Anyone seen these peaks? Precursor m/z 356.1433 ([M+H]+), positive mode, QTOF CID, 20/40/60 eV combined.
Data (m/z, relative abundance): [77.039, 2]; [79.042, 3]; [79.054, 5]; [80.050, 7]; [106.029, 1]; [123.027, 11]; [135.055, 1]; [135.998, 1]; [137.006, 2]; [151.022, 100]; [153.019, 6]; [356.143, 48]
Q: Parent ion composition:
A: C19H22N3O2S+
Q: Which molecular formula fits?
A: C19H21N3O2S
Q: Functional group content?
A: amide; thioether; benzene ring; pyridine
Q: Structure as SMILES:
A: CSc1ccc(C(=O)N2CCCN(C(=O)c3ccncc3)CC2)cc1
